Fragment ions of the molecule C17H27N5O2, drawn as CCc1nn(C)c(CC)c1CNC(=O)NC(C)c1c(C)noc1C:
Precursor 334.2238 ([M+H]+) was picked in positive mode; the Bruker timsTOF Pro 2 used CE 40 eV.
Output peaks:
194.1294:45 167.0822:4 151.1236:100 139.1238:28 137.1083:5 124.0763:4 123.0924:12 82.0655:3
Collision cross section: 172.4
